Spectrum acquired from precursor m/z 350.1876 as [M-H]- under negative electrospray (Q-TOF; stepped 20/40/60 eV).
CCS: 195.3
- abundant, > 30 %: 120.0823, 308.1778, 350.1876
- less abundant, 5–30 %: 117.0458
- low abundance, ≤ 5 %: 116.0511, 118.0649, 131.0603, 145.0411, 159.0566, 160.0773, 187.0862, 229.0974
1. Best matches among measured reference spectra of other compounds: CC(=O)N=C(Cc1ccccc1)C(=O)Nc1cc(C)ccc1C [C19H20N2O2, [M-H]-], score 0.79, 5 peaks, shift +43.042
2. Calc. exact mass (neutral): 351.1947
3. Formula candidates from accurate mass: C21H25N3O2 (+0.6 ppm), C13H30ClN7S (-6.6 ppm), C14H30N3O5P (+7.3 ppm); 31 CHNOPSFCl formulas within 10 ppm
4. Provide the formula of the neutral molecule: C21H25N3O2
5. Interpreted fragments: 308.1778 C19H22N3O-; 145.0411 C8H5N2O-; 120.0823 C8H10N-; 117.0458 C7H5N2-
6. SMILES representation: CC(=O)N1CCCN(CC(=O)Nc2ccc(C)c(C)c2)c2ccccc21
